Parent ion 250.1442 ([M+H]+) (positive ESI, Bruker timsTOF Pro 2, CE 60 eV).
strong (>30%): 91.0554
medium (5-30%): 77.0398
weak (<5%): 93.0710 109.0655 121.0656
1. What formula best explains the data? C14H19NO3
2. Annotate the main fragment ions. 91.0554 C7H7+; 77.0398 C6H5+
3. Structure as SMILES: Cc1cccc(OCC(=O)NCC2CCCO2)c1
